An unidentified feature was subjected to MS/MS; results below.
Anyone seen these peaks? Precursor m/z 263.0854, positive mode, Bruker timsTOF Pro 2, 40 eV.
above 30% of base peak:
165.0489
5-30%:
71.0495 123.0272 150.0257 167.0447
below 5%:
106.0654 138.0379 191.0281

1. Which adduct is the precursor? [M+H]+
2. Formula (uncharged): C13H14N2O2S
3. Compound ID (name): N-(6-methyl-1,3-benzothiazol-2-yl)oxolane-2-carboxamide
4. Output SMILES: Cc1ccc2nc(NC(=O)C3CCCO3)sc2c1
